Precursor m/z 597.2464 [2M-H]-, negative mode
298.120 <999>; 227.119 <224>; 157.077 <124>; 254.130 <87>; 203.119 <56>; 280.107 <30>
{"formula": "C16H17N3O3", "precursor_ion": "C32H33N6O6-", "fragments": "298.120 C16H16N3O3-; 280.107 C16H14N3O2-; 254.130 C15H16N3O-; 227.119 C14H15N2O-; 157.077 C10H9N2-", "groups": "carboxylic acid; amide; benzene ring; pyrrolidine; pyrazole", "name": "(2R)-1-[1-(2-methylphenyl)-1H-pyrazole-4-carbonyl]pyrrolidine-2-carboxylic acid", "smiles": "Cc1ccccc1-n1cc(C(=O)N2CCCC2C(=O)O)cn1", "instrument": "Bruker timsTOF Pro 2", "collision_energy": "40 eV", "ccs": "231.6"}
